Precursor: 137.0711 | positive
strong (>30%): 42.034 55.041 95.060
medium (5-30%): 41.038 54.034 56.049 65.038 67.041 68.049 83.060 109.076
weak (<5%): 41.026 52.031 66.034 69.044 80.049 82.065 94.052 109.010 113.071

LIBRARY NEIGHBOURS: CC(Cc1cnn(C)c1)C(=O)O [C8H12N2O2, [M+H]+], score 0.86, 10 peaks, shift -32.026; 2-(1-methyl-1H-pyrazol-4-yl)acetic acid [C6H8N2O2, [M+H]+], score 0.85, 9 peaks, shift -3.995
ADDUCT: [M+H-H2O]+
NEUTRAL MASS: 154.0742
FORMULA: C7H10N2O2
FRAGMENTS: 109.076 C6H9N2+, 95.060 C5H7N2+, 83.060 C4H7N2+, 41.038 C3H5+
SMILES: Cn1ccc(CCC(=O)O)n1
NAME: 3-(1-methyl-1H-pyrazol-3-yl)propanoic acid
INSTRUMENT: Orbitrap ID-X
COLLISION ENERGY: NCE 60
